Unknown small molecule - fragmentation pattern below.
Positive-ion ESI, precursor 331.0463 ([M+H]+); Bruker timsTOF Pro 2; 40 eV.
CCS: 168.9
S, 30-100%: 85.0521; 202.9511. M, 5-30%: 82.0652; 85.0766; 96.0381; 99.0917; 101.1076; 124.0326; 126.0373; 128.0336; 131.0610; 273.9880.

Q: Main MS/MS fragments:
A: 273.9880 C10H10BrFNO2+, 202.9511 C7H5BrFO+, 124.0326 C7H5FO+, 85.0521 C4H7NO+, 82.0652 C5H8N+
Q: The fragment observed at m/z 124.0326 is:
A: C7H5FO+
Q: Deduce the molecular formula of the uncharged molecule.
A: C13H16BrFN2O2
Q: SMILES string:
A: CC1CNCCN1C(=O)COc1ccc(Br)cc1F
